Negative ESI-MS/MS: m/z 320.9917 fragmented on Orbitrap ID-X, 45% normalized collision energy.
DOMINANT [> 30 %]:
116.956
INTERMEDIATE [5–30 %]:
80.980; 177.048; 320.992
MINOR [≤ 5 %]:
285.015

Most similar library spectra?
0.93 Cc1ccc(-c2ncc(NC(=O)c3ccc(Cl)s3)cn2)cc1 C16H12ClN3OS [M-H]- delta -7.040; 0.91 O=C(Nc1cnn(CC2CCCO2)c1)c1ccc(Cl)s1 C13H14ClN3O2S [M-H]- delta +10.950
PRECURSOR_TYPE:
[M-H]-
Possible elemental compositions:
C9H3ClF4N6O (-1.0 ppm), C15H12ClO2PS (+1.7 ppm), C8H8Cl2N6O4 (+1.8 ppm), C15H6N4OS2 (+2.1 ppm), C14H11ClN2OS2 (-3.6 ppm); 47 CHNOPSFCl formulas within 5 ppm
Empirical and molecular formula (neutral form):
C14H11ClN2OS2
Peak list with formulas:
80.980 C4HS-
Annotated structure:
CCc1cccc2sc(NC(=O)c3ccc(Cl)s3)nc12
